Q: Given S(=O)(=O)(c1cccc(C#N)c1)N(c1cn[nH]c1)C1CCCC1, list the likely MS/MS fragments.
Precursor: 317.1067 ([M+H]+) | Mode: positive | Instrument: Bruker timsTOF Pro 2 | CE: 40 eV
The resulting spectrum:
s (over 30%): m/z 122.0718 [C6H8N3+] / 83.0483 / 82.0405 [C3H4N3+]
m (5 to 30%): m/z 249.0445 [C10H9N4O2S+] / 150.1030 [C8H12N3+] / 102.0344 [C7H4N+] / 95.0610 / 68.0377 [C3H4N2+]
w (up to 5%): m/z 151.1106 / 150.0015 [C7H4NOS+] / 123.0918
CCS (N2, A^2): 181.7
